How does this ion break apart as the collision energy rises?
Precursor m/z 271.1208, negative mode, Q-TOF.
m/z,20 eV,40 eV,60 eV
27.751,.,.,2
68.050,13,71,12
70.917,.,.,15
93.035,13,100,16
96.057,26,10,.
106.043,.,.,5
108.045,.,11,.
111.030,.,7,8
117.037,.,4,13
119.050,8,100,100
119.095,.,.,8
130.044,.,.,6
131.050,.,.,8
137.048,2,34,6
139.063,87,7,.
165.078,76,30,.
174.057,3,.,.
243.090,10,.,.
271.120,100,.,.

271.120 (C14H15N4O2-) is most intense at low collision energy but is overtaken by 119.050 (C8H7O-) at high collision energy.
1. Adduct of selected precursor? [M-H]-
2. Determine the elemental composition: C14H16N4O2
3. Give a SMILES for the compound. CCn1nncc1C(=O)NCC1Cc2ccccc2O1
